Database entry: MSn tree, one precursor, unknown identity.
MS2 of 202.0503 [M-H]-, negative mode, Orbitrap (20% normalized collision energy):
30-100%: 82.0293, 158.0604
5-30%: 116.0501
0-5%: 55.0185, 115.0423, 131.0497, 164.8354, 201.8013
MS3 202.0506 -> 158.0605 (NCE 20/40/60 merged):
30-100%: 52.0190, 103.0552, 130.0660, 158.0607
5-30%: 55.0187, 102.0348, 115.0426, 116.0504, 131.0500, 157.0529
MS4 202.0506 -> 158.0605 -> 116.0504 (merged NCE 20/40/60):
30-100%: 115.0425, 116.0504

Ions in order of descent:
C11H8NO3- -(CO2)-> C10H8NO- -(C2H2O)-> C8H6N-
formula	C11H9NO3
smiles	Cc1onc(-c2ccccc2)c1C(=O)O
name	5-Methyl-3-phenylisoxazole-4-carboxylic acid
